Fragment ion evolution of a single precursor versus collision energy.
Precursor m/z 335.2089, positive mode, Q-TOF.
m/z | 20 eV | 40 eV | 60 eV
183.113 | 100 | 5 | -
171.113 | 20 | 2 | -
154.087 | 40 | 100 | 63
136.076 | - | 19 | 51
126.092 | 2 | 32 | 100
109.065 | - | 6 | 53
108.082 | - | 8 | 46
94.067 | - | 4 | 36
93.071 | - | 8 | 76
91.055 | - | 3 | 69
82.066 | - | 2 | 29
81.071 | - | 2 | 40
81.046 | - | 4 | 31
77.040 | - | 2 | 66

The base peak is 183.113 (C9H15N2O2+) when the collision energy is low and 126.092 (C7H12NO+) when it is high.
ADDUCT: [M+H]+
FRAGMENTS: 183.113 C9H15N2O2+, 171.113 C8H15N2O2+, 154.087 C8H12NO2+, 136.076 C8H10NO+, 126.092 C7H12NO+, 109.065 C7H9O+, 108.082 C7H10N+, 94.067 C6H8N+
FORMULA: C17H26N4O3
SMILES: O=C(NCC1CCCOC1c1cn[nH]c1)N1CCC2CCC(O)C21
